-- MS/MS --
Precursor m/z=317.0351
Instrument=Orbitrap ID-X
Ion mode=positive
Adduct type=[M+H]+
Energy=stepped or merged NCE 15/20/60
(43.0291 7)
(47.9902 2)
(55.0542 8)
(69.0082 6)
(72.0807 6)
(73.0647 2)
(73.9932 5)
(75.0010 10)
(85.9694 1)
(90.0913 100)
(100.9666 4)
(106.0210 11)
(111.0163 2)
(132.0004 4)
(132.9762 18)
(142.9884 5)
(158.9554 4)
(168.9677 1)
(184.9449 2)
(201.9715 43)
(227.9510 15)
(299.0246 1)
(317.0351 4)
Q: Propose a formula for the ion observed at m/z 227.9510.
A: C4HF3N3OS2+
Q: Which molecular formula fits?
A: C8H11F3N4O2S2
Q: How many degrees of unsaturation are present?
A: 4
Q: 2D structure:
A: CC(CO)CNC(=O)Nc1nnc(SC(F)(F)F)s1
